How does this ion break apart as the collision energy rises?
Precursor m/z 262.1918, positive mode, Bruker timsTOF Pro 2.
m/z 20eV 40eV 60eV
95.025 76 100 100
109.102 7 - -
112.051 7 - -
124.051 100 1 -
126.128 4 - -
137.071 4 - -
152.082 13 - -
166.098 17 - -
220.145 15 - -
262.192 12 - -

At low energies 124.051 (C5H6N3O+) dominates the spectrum; 95.025 (C4H3N2O+) does so at high energies.
In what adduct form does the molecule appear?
[M+H]+
Main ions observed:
220.145 C12H18N3O+; 166.098 C8H12N3O+; 152.082 C7H10N3O+; 124.051 C5H6N3O+; 95.025 C4H3N2O+
Molecular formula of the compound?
C15H23N3O
Please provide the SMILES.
CC(C)n1nccc1C(=O)N1CC(C)(C)C1C1CC1
